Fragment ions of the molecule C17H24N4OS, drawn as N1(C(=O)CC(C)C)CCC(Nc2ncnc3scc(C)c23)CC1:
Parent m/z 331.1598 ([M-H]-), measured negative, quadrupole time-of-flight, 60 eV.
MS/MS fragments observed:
dominant (30-100%): 163.033 [C8H7N2S-], 164.029 [C7H6N3S-], 190.045 [C9H8N3S-]
intermediate (5-30%): 130.040, 137.018 [C6H5N2S-], 149.007, 162.013 [C7H4N3S-], 247.103 [C12H15N4S-]
Ion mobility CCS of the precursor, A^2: 189.1
